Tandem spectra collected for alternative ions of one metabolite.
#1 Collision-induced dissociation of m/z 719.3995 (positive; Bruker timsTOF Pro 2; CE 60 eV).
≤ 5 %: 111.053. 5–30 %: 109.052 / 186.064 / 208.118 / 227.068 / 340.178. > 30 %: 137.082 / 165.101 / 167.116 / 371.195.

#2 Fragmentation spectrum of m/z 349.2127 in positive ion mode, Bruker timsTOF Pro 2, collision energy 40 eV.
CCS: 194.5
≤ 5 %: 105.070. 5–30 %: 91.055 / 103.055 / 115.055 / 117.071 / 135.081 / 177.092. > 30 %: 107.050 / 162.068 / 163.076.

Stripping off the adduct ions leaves 348.2051 from 719.3995 as [2M+Na]+; 348.2054 from 349.2127 as [M+H]+.
formula: C19H28N2O4
fragments: from the [2M+Na]+ precursor, 227.068 C12H12NaO3+; 167.116 C7H16N2NaO+; 165.101 C7H14N2NaO+
name: N-[(tert-butylcarbamoyl)methyl]-2-[2-methoxy-4-(prop-1-en-1-yl)phenoxy]-N-methylacetamide
smiles: CC=Cc1ccc(OCC(=O)N(C)CC(=O)NC(C)(C)C)c(OC)c1
